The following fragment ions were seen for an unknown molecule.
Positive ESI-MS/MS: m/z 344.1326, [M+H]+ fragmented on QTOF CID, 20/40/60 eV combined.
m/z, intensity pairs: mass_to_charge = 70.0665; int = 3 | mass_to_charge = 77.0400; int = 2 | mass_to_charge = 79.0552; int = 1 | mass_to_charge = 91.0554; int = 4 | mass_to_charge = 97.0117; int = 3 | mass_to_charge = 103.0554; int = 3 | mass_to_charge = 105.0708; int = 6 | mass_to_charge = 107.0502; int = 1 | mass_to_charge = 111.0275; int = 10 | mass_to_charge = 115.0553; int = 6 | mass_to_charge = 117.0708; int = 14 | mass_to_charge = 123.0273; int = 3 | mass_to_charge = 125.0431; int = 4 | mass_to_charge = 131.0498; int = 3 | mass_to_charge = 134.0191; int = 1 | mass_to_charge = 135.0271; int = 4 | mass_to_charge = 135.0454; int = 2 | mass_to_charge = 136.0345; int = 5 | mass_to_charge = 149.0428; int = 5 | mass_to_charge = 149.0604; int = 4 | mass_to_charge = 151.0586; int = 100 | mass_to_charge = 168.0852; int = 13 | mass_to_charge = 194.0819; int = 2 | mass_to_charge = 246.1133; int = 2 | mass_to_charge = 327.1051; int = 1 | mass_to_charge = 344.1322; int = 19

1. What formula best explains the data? C19H21NO3S
2. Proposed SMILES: Cc1ccc(C2CCCN2C(=O)CCc2ccc(C(=O)O)cc2)s1
3. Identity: 4-{3-[2-(5-methylthiophen-2-yl)pyrrolidin-1-yl]-3-oxopropyl}benzoic acid
